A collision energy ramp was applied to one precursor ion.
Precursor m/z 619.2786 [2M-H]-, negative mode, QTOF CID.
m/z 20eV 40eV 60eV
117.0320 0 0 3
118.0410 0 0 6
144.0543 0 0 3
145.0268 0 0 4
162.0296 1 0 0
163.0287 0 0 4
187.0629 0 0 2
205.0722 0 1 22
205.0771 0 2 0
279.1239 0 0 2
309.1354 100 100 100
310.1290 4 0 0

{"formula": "C17H18N4O2", "smiles": "O=C(c1ccc2nc[nH]c2n1)N(CCO)CCc1ccccc1", "name": "N-(2-hydroxyethyl)-N-(2-phenylethyl)-3H-imidazo[4,5-b]pyridine-5-carboxamide"}
